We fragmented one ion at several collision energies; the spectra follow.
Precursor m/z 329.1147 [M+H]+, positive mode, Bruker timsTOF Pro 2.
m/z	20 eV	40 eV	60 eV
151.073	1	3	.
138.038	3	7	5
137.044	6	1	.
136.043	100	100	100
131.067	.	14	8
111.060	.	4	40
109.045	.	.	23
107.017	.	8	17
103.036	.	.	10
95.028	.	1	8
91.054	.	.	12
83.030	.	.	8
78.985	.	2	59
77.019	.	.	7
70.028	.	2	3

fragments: 136.043 C4H10NO2S+; 131.067 C7H9F2+; 111.060 C7H8F+; 109.045 C7H6F+; 107.017 C3H7O2S+; 103.036 C5H5F2+; 78.985 CH3O2S+
formula: C12H19F3N2O3S
smiles: O=S1(=O)CCN(C(=O)NC2CCCC(C(F)(F)F)C2)CC1
name: 1,1-dioxo-N-[3-(trifluoromethyl)cyclohexyl]-1lambda6-thiomorpholine-4-carboxamide
